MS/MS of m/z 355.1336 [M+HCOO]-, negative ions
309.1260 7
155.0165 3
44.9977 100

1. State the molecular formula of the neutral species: C15H22N2O3S
2. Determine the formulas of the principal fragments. 155.0165 C7H7O2S-
3. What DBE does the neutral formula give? 6
4. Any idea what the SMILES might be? CC(c1ccc(S(C)(=O)=O)cc1)N(C)C(=O)NC1CCC1
5. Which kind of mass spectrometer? Orbitrap ID-X
6. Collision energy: NCE 15/20/60 merged
